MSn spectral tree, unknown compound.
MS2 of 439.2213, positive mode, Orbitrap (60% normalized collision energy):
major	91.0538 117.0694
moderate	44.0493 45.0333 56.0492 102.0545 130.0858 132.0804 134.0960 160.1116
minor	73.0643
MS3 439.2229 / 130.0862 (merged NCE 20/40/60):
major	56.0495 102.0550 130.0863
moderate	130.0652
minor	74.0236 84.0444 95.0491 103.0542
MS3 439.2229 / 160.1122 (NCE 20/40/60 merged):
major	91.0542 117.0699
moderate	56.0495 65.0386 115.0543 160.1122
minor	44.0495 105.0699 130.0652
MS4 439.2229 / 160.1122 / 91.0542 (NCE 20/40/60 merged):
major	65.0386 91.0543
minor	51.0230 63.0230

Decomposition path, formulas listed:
C25H31N2O5+, minus C19H19NO3 gives C6H12NO2+
C25H31N2O5+, minus C14H17NO5 gives C11H14N+, minus C4H7N gives C7H7+
adduct	[M+H]+
formula	C25H30N2O5
class	Organic acids and derivatives > Carboxylic acids and derivatives > Amino acids, peptides, and analogues
smiles	c1cccc(CCC(NC(C)C(=O)N2Cc3ccccc3CC2C(=O)O)C(=O)OCC)c1
name	quinapril
